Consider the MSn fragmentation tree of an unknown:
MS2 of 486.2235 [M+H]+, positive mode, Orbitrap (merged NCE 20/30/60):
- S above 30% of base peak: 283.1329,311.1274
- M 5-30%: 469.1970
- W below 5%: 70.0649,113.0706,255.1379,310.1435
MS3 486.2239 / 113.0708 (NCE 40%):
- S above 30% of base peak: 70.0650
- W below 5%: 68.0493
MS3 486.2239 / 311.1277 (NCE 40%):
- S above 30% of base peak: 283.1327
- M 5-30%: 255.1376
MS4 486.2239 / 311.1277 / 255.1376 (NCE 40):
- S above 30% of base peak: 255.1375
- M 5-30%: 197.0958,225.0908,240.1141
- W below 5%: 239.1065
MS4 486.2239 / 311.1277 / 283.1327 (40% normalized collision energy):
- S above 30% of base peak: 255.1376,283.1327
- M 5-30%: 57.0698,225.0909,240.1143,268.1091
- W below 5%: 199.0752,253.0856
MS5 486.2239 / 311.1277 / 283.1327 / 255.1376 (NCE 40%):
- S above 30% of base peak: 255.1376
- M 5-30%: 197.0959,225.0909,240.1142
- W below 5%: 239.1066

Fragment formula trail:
C25H32N3O7+, minus C20H23NO6 gives C5H9N2O+
C25H32N3O7+, minus C6H13N3O3 gives C19H19O4+, minus C2O2 gives C17H19O2+
C25H32N3O7+, minus C6H13N3O3 gives C19H19O4+, minus CO gives C18H19O3+, minus CO gives C17H19O2+
1. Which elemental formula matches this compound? C25H31N3O7
2. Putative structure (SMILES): c1(C)c(CC(=O)NC(CCCNC(N)=O)C(=O)O)c(=O)oc2c(C)c3occ(C(C)(C)C)c3cc12
3. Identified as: EiM07-29236
